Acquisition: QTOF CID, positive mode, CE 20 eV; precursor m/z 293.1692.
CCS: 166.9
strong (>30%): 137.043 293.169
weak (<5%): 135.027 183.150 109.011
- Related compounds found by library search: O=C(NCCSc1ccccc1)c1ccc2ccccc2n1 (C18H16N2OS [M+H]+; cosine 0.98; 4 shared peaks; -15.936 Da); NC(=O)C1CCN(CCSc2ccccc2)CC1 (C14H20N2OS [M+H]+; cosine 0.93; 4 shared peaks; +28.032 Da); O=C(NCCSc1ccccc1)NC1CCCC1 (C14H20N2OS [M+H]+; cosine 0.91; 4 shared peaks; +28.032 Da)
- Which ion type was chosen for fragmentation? [M+H]+
- Which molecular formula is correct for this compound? C16H24N2OS
- Output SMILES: NC(=O)CCC1CCCN(CCSc2ccccc2)C1
